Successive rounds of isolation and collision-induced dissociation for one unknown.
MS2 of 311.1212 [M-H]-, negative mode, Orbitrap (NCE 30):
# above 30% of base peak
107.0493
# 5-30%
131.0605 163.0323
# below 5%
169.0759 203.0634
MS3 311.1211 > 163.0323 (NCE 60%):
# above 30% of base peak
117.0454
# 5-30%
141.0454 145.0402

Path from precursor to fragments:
C18H19N2OS- -(C10H12O)-> C8H7N2S-
FORMULA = C18H20N2OS
SMILES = Cc1cccc(OCCCSCc2nc3ccccc3[nH]2)c1
